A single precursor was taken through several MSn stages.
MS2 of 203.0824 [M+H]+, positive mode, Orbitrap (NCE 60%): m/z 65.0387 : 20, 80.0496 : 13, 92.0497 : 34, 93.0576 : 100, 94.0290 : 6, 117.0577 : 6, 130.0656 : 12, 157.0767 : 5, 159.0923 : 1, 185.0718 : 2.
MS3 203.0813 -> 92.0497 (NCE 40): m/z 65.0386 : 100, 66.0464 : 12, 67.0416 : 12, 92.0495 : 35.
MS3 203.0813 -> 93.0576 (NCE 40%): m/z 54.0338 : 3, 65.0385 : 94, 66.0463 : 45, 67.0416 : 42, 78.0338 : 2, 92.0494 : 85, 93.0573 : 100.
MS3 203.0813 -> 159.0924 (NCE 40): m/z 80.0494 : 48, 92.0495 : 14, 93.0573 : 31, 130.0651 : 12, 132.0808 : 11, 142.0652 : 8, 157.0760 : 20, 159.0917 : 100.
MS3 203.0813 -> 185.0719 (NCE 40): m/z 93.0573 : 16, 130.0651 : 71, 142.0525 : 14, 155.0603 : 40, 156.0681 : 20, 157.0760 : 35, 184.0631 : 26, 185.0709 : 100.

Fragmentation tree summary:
C11H11N2O2+ -(C5H5NO2)-> C6H6N+
C11H11N2O2+ -(C5H4NO2)-> C6H7N+
C11H11N2O2+ -(CO2)-> C10H11N2+
C11H11N2O2+ -(H2O)-> C11H9N2O+
{"formula": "C11H10N2O2", "smiles": "c1cc(C(=O)O)n(Cc2cccnc2)c1"}
